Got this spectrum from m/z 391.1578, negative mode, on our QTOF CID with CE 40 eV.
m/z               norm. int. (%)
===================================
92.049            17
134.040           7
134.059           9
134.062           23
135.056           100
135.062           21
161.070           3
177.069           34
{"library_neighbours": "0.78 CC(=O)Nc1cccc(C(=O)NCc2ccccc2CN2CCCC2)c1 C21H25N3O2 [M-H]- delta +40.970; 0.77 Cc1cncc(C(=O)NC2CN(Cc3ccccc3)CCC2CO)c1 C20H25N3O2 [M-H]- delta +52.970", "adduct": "[M-H]-", "neutral_mass": "392.1649", "formula": "C22H21FN4O2", "smiles": "CC(=O)Nc1cccc(C(=O)NC2CCCc3c2cnn3-c2ccccc2F)c1"}
